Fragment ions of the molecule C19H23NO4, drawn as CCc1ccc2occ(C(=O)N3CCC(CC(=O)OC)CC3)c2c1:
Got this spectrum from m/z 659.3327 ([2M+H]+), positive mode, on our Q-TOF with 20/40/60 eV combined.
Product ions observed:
173.0628 [16]
173.0683 [11]
246.1484 [5]
330.1687 [100]
